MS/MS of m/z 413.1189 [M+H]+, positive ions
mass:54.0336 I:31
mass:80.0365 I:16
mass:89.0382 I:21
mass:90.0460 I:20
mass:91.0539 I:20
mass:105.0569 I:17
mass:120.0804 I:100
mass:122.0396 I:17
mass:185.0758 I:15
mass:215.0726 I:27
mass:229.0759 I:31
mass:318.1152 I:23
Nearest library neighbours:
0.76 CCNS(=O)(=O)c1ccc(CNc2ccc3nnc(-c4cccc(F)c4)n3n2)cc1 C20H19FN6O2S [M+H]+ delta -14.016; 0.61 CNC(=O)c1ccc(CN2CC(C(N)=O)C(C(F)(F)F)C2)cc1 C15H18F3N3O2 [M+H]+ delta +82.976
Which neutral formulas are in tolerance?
C19H17FN6O2S (-0.4 ppm), C13H23Cl2FN8S (-2.7 ppm), C16H18F2N6O3S (-3.1 ppm); 115 CHNOPSFCl formulas within 5 ppm
What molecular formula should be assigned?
C19H17FN6O2S
Major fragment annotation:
318.1152 C18H13FN5+, 215.0726 C11H8FN4+, 91.0539 C7H7+, 89.0382 C7H5+
Molecular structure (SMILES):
CNS(=O)(=O)c1ccc(CNc2ccc3nnc(-c4ccccc4F)n3n2)cc1
MS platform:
Orbitrap ID-X
Energy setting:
NCE 60
